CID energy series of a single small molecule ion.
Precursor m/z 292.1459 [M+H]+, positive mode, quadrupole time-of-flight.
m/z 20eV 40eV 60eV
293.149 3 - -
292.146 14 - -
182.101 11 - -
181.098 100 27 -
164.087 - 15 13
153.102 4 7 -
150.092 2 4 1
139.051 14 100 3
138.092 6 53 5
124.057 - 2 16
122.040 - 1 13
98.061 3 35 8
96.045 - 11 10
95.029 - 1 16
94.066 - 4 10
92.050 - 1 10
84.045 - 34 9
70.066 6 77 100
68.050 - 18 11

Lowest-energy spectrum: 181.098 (C9H13N2O2+) on top. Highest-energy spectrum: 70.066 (C4H8N+) on top.
fragments: 181.098 C9H13N2O2+, 164.087 C10H11FN+, 139.051 C6H7N2O2+, 124.057 C7H7FN+, 122.040 C7H5FN+, 98.061 C5H8NO+, 96.045 C5H6NO+, 95.029 C6H4F+
formula: C15H18FN3O2
smiles: C=CCNC(=O)NC1CCCN(c2cccc(F)c2)C1=O
